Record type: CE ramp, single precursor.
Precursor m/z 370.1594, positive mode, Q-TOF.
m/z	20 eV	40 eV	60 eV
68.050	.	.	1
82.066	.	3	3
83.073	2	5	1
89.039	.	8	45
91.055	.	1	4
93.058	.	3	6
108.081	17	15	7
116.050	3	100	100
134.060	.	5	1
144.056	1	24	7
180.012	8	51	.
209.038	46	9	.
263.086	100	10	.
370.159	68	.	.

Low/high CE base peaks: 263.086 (C13H15N2O2S+) / 116.050 (C8H6N+).
Adduct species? [M+H]+. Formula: C20H23N3O2S. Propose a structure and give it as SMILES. Cc1cccc(NC2CCN(S(=O)(=O)c3ccc(C#N)c(C)c3)CC2)c1. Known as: 2-methyl-4-({4-[(3-methylphenyl)amino]piperidin-1-yl}sulfonyl)benzonitrile.
